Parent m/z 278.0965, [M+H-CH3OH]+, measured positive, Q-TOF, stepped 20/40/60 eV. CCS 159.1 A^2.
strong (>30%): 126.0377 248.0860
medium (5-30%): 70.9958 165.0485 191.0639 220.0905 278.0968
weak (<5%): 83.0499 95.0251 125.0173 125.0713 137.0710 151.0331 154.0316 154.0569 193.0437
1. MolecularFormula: C14H19N3O3S
2. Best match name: 5-[(2-ethyl-1,3-thiazol-4-yl)methyl]-3-(4-methoxyoxan-4-yl)-1,2,4-oxadiazole
3. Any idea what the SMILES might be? CCc1nc(Cc2nc(C3(OC)CCOCC3)no2)cs1
